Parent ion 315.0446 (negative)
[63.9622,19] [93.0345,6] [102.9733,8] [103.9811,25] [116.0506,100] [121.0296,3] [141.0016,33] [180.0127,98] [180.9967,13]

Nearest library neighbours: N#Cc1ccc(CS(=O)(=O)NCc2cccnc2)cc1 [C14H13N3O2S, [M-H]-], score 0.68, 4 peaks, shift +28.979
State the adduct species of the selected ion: [M-H]-
What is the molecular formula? C15H12N2O4S
Calculated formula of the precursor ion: C15H11N2O4S-
RDBE: 11
Suggested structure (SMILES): O=C1NN=C(CS(=O)(=O)c2ccccc2)Oc2ccccc21
Instrument: Orbitrap ID-X
CE: NCE 60
